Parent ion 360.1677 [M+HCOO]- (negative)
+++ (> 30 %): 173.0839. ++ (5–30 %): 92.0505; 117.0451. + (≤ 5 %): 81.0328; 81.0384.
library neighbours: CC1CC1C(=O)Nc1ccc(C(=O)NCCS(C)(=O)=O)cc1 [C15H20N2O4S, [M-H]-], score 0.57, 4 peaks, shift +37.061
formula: C16H21N5O2
smiles: n1ncn(-c2ccccc2)c1CNC(=O)NC1CCC(O)CC1
name: 1-(4-hydroxycyclohexyl)-3-[(4-phenyl-4H-1,2,4-triazol-3-yl)methyl]urea
instrument: Bruker timsTOF Pro 2
collision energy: 40 eV
ccs: 183.7
